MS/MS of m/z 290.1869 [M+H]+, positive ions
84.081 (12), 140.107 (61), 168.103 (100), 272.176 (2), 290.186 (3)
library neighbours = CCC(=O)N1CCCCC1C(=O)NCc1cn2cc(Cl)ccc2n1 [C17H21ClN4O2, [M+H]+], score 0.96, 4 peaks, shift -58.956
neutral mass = 289.1790
candidate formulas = C13H24FN3O3 (-1.9 ppm), C16H23N3O2 (+2.1 ppm), C15H28ClNO2 (-4.3 ppm), C11H24ClN7 (+5.0 ppm), C11H23F4N3O (+6.6 ppm); 9 CHNOPSFCl formulas within 10 ppm
formula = C16H23N3O2
precursor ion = C16H24N3O2+
diagnostic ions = 84.081 = tetrahydropyridinium (piperidine type)
smiles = CCC(=O)N1CCCCC1C(=O)NCc1ncccc1C
instrument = Bruker timsTOF Pro 2
collision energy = 20 eV
ccs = 165.1
